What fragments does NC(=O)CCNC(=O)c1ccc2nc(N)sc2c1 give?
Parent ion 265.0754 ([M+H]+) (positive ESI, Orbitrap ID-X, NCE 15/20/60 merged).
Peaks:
+++ (>30%): 265.0753 [C11H13N4O2S+] 177.0117 [C8H5N2OS+] 150.0244 [C7H6N2S+]
++ (5-30%): 248.0488 [C11H10N3O2S+] 206.0384 [C9H8N3OS+] 167.0273 149.0166 [C7H5N2S+] 122.0056
+ (<5%): 182.0144 163.0322 [C8H7N2S+] 151.0322 [C7H7N2S+]
